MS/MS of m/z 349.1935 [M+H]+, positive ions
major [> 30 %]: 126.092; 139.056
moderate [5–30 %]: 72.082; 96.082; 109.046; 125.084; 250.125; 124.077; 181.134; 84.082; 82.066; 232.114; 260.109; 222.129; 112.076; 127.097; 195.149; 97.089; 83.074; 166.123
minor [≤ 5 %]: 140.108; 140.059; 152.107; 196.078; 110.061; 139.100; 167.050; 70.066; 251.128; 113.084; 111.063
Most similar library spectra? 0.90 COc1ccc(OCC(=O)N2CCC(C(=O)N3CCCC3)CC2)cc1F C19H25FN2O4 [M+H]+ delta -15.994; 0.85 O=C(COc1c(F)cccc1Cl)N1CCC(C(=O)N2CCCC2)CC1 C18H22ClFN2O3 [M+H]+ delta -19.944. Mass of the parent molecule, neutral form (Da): 348.1849. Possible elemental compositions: C17H30FO4P (-1.0 ppm), C19H25FN2O3 (+3.7 ppm), C22H24N2O2 (+7.0 ppm); 42 CHNOPSFCl formulas within 10 ppm. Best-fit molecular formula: C19H25FN2O3. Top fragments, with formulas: 139.056 C8H8FO+; 126.092 C7H12NO+; 109.046 C7H6F+; 96.082 C6H10N+; 72.082 C4H10N+. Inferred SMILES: Cc1ccc(F)cc1OCC(=O)N1CCC(C(=O)N2CCCC2)CC1. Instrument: Bruker timsTOF Pro 2. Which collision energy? 40 eV. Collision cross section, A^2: 185.0.
